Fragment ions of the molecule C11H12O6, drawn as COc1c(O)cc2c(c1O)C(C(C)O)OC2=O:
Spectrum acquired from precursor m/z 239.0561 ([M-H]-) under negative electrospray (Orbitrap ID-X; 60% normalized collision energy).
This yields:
{"peakList": [[95.0138, 86], [108.0216, 378], [109.0294, 940], [123.0087, 147], [124.0165, 857], [135.0452, 83], [137.0244, 749], [138.0322, 183], [152.0115, 999], [178.9985, 93], [180.0063, 85]]}
